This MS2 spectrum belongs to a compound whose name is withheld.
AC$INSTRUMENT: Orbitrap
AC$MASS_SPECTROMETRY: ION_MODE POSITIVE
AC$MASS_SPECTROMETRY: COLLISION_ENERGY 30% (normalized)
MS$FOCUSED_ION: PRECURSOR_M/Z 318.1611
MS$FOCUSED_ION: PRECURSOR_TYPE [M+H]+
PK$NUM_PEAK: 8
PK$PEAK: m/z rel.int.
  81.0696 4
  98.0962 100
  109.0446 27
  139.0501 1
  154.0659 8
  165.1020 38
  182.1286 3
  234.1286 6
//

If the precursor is [M+H]+, then M = 318.1611 - 1.0073 = 317.1538 Da.
Taking C17H20FN3O2 from the 15 candidates at 5 ppm (-0.4 ppm error, RDBE 9).
Breaking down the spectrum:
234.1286 C14H17FNO+, loss of C3H4N2O
182.1286 C9H16N3O+, loss of C8H5FO
165.1020 C9H13N2O+, loss of C8H8FNO
154.0659 C8H9FNO+, loss of C9H12N2O
109.0446 C7H6F+, loss of C10H15N3O2; fluorobenzyl
98.0962 C6H12N+, loss of C11H9FN2O2
81.0696 C6H9+, loss of C11H12FN3O2
Result: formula C17H20FN3O2, SMILES Cc1noc(C2(NC(=O)Cc3ccc(F)cc3)CCCCC2)n1
